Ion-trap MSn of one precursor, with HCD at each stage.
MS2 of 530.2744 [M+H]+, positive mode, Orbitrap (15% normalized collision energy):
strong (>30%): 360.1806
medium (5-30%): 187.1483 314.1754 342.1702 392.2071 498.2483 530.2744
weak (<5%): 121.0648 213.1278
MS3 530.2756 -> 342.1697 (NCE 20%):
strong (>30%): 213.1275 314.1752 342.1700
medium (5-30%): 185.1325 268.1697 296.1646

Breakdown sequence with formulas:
C29H40NO8+ -(C9H16O4)-> C20H24NO4+
formula	C29H39NO8
class	Organic acids and derivatives > Carboxylic acids and derivatives > Amino acids, peptides, and analogues
smiles	CC=CC=CC=CC(=O)OC1C(OC)C2=C(C(=O)N(C(CCC(=O)O)C(=O)O)C2)C2(C)CCCC(C)(C)C12
